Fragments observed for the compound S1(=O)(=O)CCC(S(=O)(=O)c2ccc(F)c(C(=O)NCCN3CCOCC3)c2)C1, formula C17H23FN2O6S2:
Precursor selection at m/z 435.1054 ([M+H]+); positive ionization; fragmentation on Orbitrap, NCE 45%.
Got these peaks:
DOMINANT	230.0281 / 348.0370
INTERMEDIATE	88.0756 / 114.0914 / 165.0586 / 197.0484
MINOR	119.0162 / 212.0178
